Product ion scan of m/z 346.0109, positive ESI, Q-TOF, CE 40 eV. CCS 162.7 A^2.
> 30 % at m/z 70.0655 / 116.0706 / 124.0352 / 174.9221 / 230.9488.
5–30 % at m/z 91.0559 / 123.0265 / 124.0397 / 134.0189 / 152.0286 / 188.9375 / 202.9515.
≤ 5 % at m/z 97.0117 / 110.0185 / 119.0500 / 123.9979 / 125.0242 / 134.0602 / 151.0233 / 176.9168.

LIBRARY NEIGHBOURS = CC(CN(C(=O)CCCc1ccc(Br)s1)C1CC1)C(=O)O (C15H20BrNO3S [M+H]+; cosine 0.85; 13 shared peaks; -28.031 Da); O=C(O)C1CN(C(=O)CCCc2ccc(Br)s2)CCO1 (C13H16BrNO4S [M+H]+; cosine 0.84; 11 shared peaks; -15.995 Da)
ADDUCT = [M+H]+
FORMULA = C13H16BrNO3S
FRAGMENTS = 230.9488 C8H8BrOS+; 174.9221 C5H4BrS+; 124.0352 C7H8S+; 116.0706 C5H10NO2+; 70.0655 C4H8N+
RDBE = 6
SMILES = O=C(O)C1CCCN1C(=O)CCCc1ccc(Br)s1
